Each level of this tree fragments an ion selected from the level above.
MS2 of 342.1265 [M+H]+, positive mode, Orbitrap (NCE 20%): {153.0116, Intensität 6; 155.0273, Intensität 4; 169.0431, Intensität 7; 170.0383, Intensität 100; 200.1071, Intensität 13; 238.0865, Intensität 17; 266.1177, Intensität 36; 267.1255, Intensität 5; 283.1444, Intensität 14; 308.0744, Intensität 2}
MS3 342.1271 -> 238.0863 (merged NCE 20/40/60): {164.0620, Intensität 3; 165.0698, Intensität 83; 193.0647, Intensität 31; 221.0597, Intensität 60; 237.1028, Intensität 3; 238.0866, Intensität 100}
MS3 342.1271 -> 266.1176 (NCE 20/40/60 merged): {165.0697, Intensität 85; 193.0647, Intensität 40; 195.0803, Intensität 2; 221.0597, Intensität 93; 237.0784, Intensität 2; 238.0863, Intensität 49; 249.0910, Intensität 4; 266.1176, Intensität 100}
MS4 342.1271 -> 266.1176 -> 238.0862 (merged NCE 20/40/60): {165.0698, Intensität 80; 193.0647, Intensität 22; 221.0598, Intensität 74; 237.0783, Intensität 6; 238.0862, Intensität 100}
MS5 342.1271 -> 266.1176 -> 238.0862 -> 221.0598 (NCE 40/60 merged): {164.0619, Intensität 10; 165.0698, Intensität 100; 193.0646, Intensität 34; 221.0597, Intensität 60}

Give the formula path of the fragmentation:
C18H20N3O2S+ -(C3H8N2S)-> C15H12NO2+
C18H20N3O2S+ -(CH4N2S)-> C17H16NO2+ -(C2H4)-> C15H12NO2+ -(H3N)-> C15H9O2+
- Chemical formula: C18H19N3O2S
- Translate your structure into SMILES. CCOc1ccc2ccccc2c1C1NC(=S)NC(C)=C1C(N)=O
